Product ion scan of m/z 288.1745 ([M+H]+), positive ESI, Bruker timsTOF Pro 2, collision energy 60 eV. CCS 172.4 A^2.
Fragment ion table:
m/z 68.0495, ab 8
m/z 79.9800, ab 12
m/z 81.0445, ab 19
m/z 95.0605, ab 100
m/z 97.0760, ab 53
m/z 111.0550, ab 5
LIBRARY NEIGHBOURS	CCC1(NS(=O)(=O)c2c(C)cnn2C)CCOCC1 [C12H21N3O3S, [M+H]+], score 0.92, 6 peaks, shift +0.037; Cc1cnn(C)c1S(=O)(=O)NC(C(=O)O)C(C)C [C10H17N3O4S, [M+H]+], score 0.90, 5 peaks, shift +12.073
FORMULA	C13H25N3O2S
PRECURSOR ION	C13H26N3O2S+
GROUPS	sulfonamide; pyrazole
SMILES	c1(C)nn(C)cc1S(=O)(=O)NC(CCC)CCCC
NAME	1,3-dimethyl-N-(octan-4-yl)-1H-pyrazole-4-sulfonamide
